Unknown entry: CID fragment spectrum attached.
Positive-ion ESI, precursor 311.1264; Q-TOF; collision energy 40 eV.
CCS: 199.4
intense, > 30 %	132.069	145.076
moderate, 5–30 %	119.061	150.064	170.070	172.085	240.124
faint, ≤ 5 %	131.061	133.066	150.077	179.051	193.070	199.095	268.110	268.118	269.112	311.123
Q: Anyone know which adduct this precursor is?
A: [M+H]+
Q: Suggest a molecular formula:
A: C15H14N6O2
Q: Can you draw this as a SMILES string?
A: Cn1c(=O)[nH]c(=O)c2[nH]c(CCc3nc4ccccc4[nH]3)nc21
